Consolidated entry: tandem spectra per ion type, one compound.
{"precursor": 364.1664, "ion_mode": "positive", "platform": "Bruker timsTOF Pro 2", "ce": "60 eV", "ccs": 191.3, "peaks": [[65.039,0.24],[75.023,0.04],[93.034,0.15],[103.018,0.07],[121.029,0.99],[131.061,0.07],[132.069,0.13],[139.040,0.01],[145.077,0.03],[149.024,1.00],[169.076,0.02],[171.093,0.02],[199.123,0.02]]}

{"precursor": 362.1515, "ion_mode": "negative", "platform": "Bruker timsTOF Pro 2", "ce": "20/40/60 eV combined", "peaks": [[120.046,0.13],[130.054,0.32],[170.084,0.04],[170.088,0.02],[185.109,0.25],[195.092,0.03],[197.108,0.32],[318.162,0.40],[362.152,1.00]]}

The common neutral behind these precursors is 363.1591 from 364.1664 as [M+H]+; 363.1588 from 362.1515 as [M-H]-.
{"formula": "C21H21N3O3", "fragments": "from the [M+H]+ precursor, 149.024 C8H5O3+; 132.069 C8H8N2+; 121.029 C7H5O2+; 93.034 C6H5O+; 65.039 C5H5+", "smiles": "O=C(O)c1ccc(C(=O)N2CCC(Cc3nc4ccccc4[nH]3)CC2)cc1"}
